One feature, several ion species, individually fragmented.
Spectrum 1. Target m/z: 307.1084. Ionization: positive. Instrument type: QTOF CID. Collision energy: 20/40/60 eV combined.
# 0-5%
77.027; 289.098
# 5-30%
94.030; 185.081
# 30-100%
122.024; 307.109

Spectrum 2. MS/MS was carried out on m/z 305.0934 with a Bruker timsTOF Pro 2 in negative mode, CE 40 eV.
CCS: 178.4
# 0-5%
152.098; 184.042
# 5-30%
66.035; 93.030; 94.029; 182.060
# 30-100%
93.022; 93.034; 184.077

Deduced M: 306.1011 from 307.1084 as [M+H]+; 306.1007 from 305.0934 as [M-H]-.
- Formula: C18H14N2O3
- Which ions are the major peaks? from the [M+H]+ precursor, 289.098 C18H13N2O2+; 122.024 C6H4NO2+; 94.030 C5H4NO+
- Give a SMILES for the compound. O=C(Nc1ccccc1Oc1ccccc1)c1cc[nH]c(=O)c1
